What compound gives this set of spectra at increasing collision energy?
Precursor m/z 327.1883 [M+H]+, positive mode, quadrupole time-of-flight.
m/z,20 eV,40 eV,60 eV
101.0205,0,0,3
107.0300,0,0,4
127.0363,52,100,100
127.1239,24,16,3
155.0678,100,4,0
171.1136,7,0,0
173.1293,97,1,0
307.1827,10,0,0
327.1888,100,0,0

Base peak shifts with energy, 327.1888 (C17H25F2N2O2+) first, then 127.0363 (C7H5F2+) at the top of the ramp.
1. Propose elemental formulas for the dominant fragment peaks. 307.1827 C17H24FN2O2+, 173.1293 C8H17N2O2+, 155.0678 C9H9F2+, 127.1239 C7H15N2+, 127.0363 C7H5F2+
2. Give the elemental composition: C17H24F2N2O2
3. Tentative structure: c1cc(F)cc(F)c1C(CC)N1CCN(C(CC)C(=O)O)CC1
4. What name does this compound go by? 2-{4-[1-(2,4-difluorophenyl)propyl]piperazin-1-yl}butanoic acid
